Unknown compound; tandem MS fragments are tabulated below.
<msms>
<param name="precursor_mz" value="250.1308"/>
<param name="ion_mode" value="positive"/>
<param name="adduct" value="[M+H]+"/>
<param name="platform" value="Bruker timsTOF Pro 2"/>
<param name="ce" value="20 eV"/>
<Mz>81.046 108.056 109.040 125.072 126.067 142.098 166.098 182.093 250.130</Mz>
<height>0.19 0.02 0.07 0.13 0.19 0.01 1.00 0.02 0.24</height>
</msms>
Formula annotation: C11H15N5O2
Write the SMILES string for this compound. Cc1noc(C(C)(C)NC(=O)Cn2cccn2)n1
